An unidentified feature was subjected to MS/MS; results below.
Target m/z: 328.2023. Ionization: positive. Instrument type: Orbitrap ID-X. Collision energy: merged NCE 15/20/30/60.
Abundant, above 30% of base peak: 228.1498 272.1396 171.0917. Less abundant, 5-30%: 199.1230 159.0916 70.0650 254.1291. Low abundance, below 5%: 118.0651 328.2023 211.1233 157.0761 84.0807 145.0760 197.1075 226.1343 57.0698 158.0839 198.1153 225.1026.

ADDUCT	[M+H]+
NEUTRAL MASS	327.1947
PRECURSOR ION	C19H26N3O2+
FRAGMENTS	272.1396 C15H18N3O2+, 228.1498 C14H18N3+, 171.0917 C11H11N2+
NEUTRAL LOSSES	C4H8 (butene) to 272.1396, C5H8O2 (C5H8O2 (Boc group as isobutene + CO2)) to 228.1498
DIAGNOSTIC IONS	84.0807 = tetrahydropyridinium (piperidine type)
FORMULA	C19H25N3O2
RDBE	9
GROUPS	carbamate; benzene ring; piperidine; imidazole
SMILES	CC(C)(C)OC(=O)N1CCCC(c2ncc(-c3ccccc3)[nH]2)C1
